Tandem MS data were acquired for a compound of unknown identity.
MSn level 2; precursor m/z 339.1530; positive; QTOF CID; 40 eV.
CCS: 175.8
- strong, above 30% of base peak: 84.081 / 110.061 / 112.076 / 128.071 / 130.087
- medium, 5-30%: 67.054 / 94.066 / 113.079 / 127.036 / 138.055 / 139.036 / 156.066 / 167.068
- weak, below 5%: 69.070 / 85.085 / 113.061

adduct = [M+Na]+
formula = C15H20N6O2
name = 1-{3-[4-(4-cyanopyridin-2-yl)piperazin-1-yl]propanoyl}-3-methylurea
smiles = CNC(=O)NC(=O)CCN1CCN(c2cc(C#N)ccn2)CC1
